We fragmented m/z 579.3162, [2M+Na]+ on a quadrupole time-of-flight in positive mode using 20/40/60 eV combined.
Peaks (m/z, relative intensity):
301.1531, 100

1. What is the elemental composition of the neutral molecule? C15H22N2O3
2. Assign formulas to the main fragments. 301.1531 C15H22N2NaO3+
